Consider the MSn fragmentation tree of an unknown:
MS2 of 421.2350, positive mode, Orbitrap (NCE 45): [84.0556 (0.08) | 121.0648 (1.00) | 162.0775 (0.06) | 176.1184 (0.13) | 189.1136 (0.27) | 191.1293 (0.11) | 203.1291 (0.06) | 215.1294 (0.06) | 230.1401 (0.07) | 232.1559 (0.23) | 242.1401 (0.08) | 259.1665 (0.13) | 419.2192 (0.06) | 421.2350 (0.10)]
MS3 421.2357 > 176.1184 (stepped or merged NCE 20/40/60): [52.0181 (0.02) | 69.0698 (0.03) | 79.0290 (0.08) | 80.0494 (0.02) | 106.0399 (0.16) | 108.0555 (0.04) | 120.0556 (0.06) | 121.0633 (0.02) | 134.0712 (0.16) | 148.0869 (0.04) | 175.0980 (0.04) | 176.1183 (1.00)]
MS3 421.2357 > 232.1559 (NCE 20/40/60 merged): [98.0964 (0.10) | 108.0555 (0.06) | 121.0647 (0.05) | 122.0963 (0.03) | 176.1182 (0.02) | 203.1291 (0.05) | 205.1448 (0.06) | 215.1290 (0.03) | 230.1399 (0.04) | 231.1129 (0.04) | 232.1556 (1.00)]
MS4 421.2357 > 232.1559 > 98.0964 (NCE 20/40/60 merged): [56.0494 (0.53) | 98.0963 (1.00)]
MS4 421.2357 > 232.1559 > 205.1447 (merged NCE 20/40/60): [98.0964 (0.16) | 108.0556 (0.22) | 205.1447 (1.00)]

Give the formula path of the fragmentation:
C23H29N6O2+ -(C13H15N3O2)-> C10H14N3+
adduct: [M+H]+
formula: C23H28N6O2
smiles: c1nn(-c2ncncc2N2CCC(C)CC2)cc1NC(=O)CCc1ccc(OC)cc1
name: 3-(4-METHOXYPHENYL)-N-{1-[5-(4-METHYLPIPERIDIN-1-YL)PYRIMIDIN-4-YL]-1H-PYRAZOL-4-YL}PROPANAMIDE
